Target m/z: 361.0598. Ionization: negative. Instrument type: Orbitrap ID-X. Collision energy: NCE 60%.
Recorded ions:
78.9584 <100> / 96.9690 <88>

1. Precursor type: [M-H]-
2. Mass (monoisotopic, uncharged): 362.0668
3. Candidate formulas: C16H15N2O6P (+0.8 ppm), C19H6N8O (+1.7 ppm), C9H19ClN4O7S (+2.2 ppm), C10H13Cl2FN10 (-4.1 ppm); 73 CHNOPSFCl formulas within 5 ppm
4. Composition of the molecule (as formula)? C16H15N2O6P
5. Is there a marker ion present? 96.9690 = dihydrogen phosphate, 78.9584 = metaphosphate
6. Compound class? Benzene and substituted derivatives / Diphenylmethanes
7. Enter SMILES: O=C1NC(c2ccccc2)(c2ccccc2)C(=O)N1COP(=O)(O)O
8. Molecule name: Fosphenytoin
